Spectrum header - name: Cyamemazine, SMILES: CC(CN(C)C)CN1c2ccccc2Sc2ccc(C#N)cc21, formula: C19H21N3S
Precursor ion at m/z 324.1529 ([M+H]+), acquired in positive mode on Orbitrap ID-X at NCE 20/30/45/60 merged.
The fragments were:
strong (>30%): 324.1534 100.1120 58.0651
medium (5-30%): 237.0488 205.0765
